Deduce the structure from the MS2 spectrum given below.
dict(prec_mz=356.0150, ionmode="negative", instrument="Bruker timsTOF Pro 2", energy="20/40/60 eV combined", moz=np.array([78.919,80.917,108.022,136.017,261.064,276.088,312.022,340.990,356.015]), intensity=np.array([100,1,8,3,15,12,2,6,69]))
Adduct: [M-H]-
Neutral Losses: BrH (hydrogen bromide) to 276.088
Formula: C14H16BrNO5
Groups: carboxylic acid; amide; methoxy; benzene ring; aryl bromide
Smiles: COc1cc(Br)c(CNC(=O)C2CC2C(=O)O)cc1OC
